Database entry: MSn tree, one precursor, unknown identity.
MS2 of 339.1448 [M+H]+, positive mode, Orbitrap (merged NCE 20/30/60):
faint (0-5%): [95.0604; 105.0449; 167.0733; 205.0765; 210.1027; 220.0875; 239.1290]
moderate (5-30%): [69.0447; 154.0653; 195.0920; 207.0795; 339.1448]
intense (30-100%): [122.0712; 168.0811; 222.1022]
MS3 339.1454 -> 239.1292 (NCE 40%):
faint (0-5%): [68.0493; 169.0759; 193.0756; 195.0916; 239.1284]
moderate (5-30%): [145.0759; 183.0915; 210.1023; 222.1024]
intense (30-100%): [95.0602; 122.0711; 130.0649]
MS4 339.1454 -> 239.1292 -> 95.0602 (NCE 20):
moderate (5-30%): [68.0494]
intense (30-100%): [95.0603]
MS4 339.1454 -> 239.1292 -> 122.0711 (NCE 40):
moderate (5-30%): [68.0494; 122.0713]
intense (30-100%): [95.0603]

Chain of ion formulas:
C18H19N4O3+ -(C4H4O3)-> C14H15N4+ -(C9H8N2)-> C5H7N2+
C18H19N4O3+ -(C4H4O3)-> C14H15N4+ -(C8H7N)-> C6H8N3+
- Which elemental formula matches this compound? C18H18N4O3
- Based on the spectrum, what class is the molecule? Organoheterocyclic compounds / Imidazopyridines
- Structure, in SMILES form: O=C(O)CCC(=O)N1CCc2[nH]cnc2C1c1cccc2[nH]ccc12
